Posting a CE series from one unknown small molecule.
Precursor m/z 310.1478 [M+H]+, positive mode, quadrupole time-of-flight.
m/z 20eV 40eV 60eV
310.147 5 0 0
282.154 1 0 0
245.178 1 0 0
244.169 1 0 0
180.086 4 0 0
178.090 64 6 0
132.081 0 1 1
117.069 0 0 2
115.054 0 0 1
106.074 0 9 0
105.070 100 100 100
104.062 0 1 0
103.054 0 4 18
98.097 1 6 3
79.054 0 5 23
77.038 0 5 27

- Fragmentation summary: 178.090 C7H16NO2S+; 105.070 C8H9+; 103.054 C8H7+; 79.054 C6H7+; 77.038 C6H5+
- Top-ranked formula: C16H23NO3S
- Structure, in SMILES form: CCCN(C(=O)Cc1ccccc1C)C1CCS(=O)(=O)C1
